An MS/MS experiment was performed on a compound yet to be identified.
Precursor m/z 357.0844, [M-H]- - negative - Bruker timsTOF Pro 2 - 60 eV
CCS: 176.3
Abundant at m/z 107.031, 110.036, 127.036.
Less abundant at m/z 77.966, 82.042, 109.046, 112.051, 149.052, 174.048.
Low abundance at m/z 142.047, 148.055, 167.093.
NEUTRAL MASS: 358.0911
FORMULA: C14H16F2N4O3S
RDBE: 8
SMILES: Cc1n[nH]c(C2OCCC2NS(=O)(=O)c2ccc(C)c(F)c2F)n1
